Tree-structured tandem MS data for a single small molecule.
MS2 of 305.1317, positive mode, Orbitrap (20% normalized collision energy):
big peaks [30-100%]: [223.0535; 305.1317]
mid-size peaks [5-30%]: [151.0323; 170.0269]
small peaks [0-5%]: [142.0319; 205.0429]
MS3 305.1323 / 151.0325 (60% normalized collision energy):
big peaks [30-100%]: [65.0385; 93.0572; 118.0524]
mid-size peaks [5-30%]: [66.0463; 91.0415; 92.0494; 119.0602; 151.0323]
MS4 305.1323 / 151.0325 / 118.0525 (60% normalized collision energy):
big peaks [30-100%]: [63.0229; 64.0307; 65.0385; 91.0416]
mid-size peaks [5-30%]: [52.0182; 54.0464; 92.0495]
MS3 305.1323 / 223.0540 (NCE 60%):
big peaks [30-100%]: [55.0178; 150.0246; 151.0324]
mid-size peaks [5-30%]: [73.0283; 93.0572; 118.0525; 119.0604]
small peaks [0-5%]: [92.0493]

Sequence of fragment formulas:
C16H21N2O2S+, minus C9H14O2 gives C7H7N2S+, minus HS gives C7H6N2+
C16H21N2O2S+, minus C6H10 gives C10H11N2O2S+
- Ion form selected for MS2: [M+H]+
- Based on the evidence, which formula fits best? C16H20N2O2S
- Enter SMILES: C1CCCC(n2c(SCCC(=O)O)nc3ccccc32)C1
